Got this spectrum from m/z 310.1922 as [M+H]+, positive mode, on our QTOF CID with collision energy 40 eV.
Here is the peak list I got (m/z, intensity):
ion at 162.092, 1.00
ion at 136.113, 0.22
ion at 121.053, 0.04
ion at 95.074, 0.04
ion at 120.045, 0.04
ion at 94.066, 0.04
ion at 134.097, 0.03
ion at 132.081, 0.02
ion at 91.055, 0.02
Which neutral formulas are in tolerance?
C19H23N3O (+2.6 ppm), C9H21F2N9O (+3.9 ppm), C12H20FN9 (+7.6 ppm); 15 CHNOPSFCl formulas within 10 ppm
So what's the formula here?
C19H23N3O
Functional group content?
amide; secondary amine; benzene ring
Best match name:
1-cyclopropyl-2,5-dimethyl-N-(1,2,3,4-tetrahydroisoquinolin-7-yl)-1H-pyrrole-3-carboxamide
Which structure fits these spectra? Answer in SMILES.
Cc1cc(C(=O)Nc2ccc3c(c2)CNCC3)c(C)n1C1CC1
